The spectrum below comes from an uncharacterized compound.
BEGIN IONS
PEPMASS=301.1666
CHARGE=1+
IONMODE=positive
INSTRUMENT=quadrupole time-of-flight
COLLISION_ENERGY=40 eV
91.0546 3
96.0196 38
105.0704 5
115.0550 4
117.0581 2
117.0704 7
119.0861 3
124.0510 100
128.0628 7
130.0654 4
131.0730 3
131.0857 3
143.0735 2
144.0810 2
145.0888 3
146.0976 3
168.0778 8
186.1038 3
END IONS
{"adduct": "[M+H]+", "precursor_ion": "C16H21N4O2+", "formula": "C16H20N4O2", "smiles": "CCn1ncc(C(=O)N2CCOC(c3ccccc3C)C2)n1"}
